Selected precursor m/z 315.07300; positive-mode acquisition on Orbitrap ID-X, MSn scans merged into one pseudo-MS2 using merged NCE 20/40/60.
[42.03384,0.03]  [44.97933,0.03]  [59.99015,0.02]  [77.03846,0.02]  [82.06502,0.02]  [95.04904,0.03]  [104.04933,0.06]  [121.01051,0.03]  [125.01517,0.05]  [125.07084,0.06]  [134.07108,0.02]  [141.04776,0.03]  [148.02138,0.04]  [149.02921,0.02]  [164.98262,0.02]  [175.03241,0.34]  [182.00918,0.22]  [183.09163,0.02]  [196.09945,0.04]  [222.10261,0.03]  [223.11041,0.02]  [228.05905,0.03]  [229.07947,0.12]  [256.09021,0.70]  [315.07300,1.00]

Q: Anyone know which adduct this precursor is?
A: [M+H]+
Q: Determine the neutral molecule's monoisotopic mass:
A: 314.0660
Q: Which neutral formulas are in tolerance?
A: C15H14N4S2 (-0.8 ppm), C14H18O4S2 (+3.4 ppm), C12H21ClFO2PS (-4.8 ppm); 36 CHNOPSFCl formulas within 5 ppm
Q: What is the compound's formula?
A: C15H14N4S2
Q: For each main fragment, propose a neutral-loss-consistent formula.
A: 175.03241 C9H7N2S+, 141.04776 C6H9N2S+
Q: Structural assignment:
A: Cc1cc(C)nc(Sc2ncnc3sc4c(c23)CCC4)n1
